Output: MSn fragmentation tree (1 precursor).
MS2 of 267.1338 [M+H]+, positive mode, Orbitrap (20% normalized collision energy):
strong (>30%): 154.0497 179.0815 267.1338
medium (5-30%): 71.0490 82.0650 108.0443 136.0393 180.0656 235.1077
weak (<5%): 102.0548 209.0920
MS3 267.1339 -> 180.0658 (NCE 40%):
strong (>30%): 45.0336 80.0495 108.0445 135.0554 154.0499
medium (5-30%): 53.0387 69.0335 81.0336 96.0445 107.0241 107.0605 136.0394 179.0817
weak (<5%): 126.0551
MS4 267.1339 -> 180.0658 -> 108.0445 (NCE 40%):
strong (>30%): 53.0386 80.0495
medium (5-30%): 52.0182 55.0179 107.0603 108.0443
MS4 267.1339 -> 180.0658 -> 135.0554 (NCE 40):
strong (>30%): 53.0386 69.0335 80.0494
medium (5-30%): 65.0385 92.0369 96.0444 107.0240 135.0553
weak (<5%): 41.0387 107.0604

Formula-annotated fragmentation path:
C13H19N2O4+ -(C4H9NO)-> C9H10NO3+ -(C3H4O2)-> C6H6NO+
Q: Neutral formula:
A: C13H18N2O4
Q: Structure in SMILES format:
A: COCC1CN(C(=O)c2ncoc2C2CC2)CCO1
